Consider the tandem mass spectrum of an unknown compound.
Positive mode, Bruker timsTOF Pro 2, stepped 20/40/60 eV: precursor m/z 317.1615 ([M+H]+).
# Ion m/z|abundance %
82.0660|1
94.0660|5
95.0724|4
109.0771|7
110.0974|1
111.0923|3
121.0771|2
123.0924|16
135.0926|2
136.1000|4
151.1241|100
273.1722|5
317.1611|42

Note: [M+H]+ assumed; M = 317.1615 - 1.0073 = 316.1542 Da.
Neutral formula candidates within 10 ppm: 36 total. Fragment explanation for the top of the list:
C13H21FN4O4 -1.5 ppm, 97%
C16H20N4O3 +2.2 ppm, 97%
C10H21N8O2P +5.4 ppm, 97%
C14H17FN8 -5.7 ppm, 94%
C9H17FN10O2 +7.0 ppm, 97%
Tied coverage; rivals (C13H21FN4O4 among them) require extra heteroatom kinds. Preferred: C16H20N4O3, +2.2 ppm, RDBE 9.
Fragment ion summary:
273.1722 C15H21N4O+, loss of carbon dioxide (CO2)
151.1241 C9H15N2+, loss of C7H6N2O3
136.1000 C8H12N2+, loss of C8H9N2O3
123.0924 C7H11N2+, loss of C9H10N2O3
111.0923 C6H11N2+, loss of C10H10N2O3
109.0771 C6H9N2+, loss of C10H12N2O3
94.0660 C6H8N+, loss of C10H13N3O3
Identified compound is 6-{[1-(1,3,5-trimethyl-1H-pyrazol-4-yl)propan-2-yl]carbamoyl}pyridine-2-carboxylic acid; C16H20N4O3; Cc1nn(C)c(C)c1CC(C)NC(=O)c1cccc(C(=O)O)n1
